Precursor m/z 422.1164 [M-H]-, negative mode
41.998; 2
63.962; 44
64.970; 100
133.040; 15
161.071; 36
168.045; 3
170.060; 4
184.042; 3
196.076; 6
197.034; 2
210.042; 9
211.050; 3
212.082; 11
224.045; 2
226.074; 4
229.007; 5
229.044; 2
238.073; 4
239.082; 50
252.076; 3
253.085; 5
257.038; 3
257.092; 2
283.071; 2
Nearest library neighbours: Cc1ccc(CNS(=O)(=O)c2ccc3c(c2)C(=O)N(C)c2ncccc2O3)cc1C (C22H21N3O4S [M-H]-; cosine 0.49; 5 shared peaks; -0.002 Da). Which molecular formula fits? C22H21N3O4S. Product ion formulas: 239.082 C14H11N2O2-, 210.042 C12H6N2O2-, 133.040 C7H5N2O-, 64.970 HO2S-, 63.962 O2S-. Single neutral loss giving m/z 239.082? C8H9NO2S. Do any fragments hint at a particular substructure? 41.998 = cyanate. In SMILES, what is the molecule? CCN1C(=O)c2cc(S(=O)(=O)NCc3cccc(C)c3)ccc2Oc2cccnc21. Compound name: 11-ethyl-N-(3-methylbenzyl)-10-oxo-10,11-dihydropyrido[3,2-b][1,4]benzoxazepine-8-sulfonamide. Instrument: Orbitrap ID-X. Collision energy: NCE 60.
